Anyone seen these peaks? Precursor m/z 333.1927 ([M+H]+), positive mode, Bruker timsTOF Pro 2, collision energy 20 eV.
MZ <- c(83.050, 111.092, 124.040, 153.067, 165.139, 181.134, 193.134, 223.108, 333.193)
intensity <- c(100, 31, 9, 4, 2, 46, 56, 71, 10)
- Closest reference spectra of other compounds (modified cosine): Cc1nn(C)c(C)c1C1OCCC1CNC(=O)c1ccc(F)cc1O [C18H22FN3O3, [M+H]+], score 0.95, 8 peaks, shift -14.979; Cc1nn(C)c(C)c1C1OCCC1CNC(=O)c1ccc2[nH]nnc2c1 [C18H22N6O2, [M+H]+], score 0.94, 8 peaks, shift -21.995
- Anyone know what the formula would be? C17H24N4O3
- Proposed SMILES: Cc1noc(C)c1C(=O)NCC1CCOC1c1c(C)nn(C)c1C
